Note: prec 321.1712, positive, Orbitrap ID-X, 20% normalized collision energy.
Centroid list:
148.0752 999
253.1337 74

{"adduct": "[M+H]+", "formula": "C19H20N4O", "fragments": "253.1337 C16H17N2O+; 148.0752 C9H10NO+", "smiles": "CN(C)c1ccc(C(=O)Nc2ccc(Cn3ccnc3)cc2)cc1"}
